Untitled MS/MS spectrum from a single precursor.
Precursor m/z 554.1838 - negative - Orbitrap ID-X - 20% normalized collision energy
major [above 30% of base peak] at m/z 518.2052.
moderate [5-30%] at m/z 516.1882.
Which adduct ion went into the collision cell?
[M+Cl]-
Chemical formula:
C27H30ClN7O2
Structural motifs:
amide, methoxy, tertiary amine, aniline nitrogen, benzene ring, indole, pyrimidine
Please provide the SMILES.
C=CC(=O)Nc1cc(Nc2ncc(Cl)c(-c3c[nH]c4ccccc34)n2)c(OC)cc1N(C)CCN(C)C
Which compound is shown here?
Mutant EGFR inhibitor
